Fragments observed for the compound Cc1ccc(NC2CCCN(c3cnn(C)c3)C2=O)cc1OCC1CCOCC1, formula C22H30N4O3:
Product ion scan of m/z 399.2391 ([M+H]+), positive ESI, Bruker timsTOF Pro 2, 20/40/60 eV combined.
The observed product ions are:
Short (<5%): [81.071 [C6H9+] / 123.068 [C5H7N4+] / 160.077 [C10H10NO+] / 221.142 / 302.176 [C18H24NO3+] / 381.229 [C22H29N4O2+]]
Medium (5-30%): [99.081 [C6H11O+] / 108.056 [C5H6N3+] / 176.108 [C11H14NO+] / 274.181 [C17H24NO2+]]
Tall (>30%): [150.103 [C8H12N3+] / 399.240 [C22H31N4O3+]]
